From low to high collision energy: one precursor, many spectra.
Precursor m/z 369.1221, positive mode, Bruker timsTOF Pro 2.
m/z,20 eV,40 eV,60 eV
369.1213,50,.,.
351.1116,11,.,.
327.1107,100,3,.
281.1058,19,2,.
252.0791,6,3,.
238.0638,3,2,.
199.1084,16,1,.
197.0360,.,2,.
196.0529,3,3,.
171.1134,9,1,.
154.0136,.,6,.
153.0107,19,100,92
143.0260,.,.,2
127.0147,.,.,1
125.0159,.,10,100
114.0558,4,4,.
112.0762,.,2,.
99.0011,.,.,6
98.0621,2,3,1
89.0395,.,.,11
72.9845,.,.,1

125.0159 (C7H6Cl+) becomes the base peak at high energy, while 327.1107 (C15H20ClN2O4+) holds that role at low energy.
- which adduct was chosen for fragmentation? [M+H]+
- Which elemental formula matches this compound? C17H21ClN2O5
- Can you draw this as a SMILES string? CC(=O)N(CC(=O)O)CC1CN(C(=O)c2ccc(Cl)c(C)c2)CCO1
- Annotated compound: 2-(N-{[4-(4-chloro-3-methylbenzoyl)morpholin-2-yl]methyl}acetamido)acetic acid
